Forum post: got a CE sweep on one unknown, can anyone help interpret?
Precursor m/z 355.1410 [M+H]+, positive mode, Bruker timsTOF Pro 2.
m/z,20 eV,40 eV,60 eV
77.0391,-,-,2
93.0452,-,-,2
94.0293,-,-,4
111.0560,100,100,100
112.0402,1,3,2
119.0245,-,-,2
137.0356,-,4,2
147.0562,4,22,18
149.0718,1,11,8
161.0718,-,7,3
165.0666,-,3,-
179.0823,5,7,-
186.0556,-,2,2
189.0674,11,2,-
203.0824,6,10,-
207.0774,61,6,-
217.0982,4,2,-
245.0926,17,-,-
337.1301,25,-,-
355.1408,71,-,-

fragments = 337.1301 C18H17N4O3+, 245.0926 C13H13N2O3+, 189.0674 C10H9N2O2+, 149.0718 C8H9N2O+, 147.0562 C8H7N2O+, 111.0560 C5H7N2O+
formula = C18H18N4O4
smiles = COc1ccc(-c2noc(CCCC(=O)Nc3ccncc3O)n2)cc1
